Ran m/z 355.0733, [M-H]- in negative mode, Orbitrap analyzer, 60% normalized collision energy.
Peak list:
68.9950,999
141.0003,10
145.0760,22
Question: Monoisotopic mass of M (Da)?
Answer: 356.0806
Question: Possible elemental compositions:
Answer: C16H15F3N2O2S (-0.2 ppm), C15H17ClF4O3 (+1.0 ppm), C8H18Cl2N10S (-2.2 ppm); 66 CHNOPSFCl formulas within 5 ppm
Question: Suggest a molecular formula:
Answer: C16H15F3N2O2S
Question: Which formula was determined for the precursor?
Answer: C16H14F3N2O2S-
Question: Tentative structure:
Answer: CCc1ccccc1NC(=NS(=O)(=O)c1ccccc1)C(F)(F)F
